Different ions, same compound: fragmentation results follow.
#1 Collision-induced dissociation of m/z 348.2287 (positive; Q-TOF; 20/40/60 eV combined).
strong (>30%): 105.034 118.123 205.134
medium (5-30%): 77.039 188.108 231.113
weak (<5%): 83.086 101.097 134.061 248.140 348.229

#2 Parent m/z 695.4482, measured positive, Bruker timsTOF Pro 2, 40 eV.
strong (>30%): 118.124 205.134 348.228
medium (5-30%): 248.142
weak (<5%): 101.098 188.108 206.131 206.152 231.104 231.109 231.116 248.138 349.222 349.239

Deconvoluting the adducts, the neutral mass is 347.2214 from 348.2287 as [M+H]+; 347.2205 from 695.4482 as [2M+H]+.
{"formula": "C19H29N3O3", "fragments": "from the [M+H]+ precursor, 205.134 C12H17N2O+; 188.108 C12H14NO+; 118.123 C6H16NO+; 105.034 C7H5O+; 77.039 C6H5+", "smiles": "CC(C)C(C)(CO)NC(=O)NC1CCN(C(=O)c2ccccc2)CC1"}
